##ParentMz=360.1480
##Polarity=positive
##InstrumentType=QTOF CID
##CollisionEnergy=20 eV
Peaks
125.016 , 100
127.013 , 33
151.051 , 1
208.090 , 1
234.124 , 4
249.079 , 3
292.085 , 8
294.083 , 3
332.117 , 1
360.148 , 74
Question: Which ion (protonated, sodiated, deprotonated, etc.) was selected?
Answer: [M+H]+
Question: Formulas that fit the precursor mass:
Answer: C19H22ClN3O2 (+1.9 ppm), C11H20F3N5O5 (-2.6 ppm), C10H26N5O5PS (+4.2 ppm), C20H17N5O2 (+7.0 ppm), C12H18F5N5O2 (+7.4 ppm); 69 CHNOPSFCl formulas within 10 ppm
Question: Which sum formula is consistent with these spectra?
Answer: C19H22ClN3O2
Question: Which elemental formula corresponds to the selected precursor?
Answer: C19H23ClN3O2+
Question: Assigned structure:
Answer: CCn1nc(C(=O)N(Cc2ccccc2Cl)C2CCCC2)ccc1=O
